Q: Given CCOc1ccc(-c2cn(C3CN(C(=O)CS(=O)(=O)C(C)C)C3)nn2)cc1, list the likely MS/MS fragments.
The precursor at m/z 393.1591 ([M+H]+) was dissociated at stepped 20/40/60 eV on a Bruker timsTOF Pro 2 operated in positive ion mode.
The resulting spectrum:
high:
393.160 [C18H25N4O4S+]
mid:
98.061 [C5H8NO+] 107.050 [C7H7O+] 132.045 135.081 190.098 [C10H12N3O+]
low:
200.107 245.141 [C13H17N4O+]
CCS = 196.9
